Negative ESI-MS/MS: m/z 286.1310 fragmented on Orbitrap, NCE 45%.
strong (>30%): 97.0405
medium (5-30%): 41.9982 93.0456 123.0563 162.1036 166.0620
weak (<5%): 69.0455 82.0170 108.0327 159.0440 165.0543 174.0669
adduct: [M-H]-
formula: C14H17N5O2
smiles: Cn1c(C(=O)N2CCN(c3ccncc3)CC2)c[nH]c1=O
